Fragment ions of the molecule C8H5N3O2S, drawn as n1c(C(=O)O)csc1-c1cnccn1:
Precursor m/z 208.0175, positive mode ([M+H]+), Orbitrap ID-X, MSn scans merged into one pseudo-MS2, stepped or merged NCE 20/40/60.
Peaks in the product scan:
52.0181 10
56.9791 29
64.0182 9 C4H2N+
79.0290 5 C4H3N2+
97.0395 23
107.9901 3
123.0010 9
135.0010 16
162.0120 7 C7H4N3S+
208.0175 100 C8H6N3O2S+
